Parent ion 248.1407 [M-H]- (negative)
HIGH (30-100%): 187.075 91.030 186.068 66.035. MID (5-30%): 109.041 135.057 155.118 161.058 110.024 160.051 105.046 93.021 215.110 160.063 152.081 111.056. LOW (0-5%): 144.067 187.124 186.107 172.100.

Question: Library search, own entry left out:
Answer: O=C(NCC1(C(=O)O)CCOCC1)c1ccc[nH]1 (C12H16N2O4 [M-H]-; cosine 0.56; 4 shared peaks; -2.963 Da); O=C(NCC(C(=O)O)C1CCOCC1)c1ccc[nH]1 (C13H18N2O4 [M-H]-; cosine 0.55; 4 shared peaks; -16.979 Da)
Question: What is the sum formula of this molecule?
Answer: C13H19N3O2
Question: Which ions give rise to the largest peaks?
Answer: 186.068 C10H8N3O-; 91.030 C5H3N2-; 66.035 C4H4N-
Question: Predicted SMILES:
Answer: CCCC1(C)C(=O)NCCN1C(=O)c1ccc[nH]1
Question: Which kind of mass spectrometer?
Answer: Bruker timsTOF Pro 2
Question: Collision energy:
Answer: 40 eV
Question: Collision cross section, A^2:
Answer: 158.3
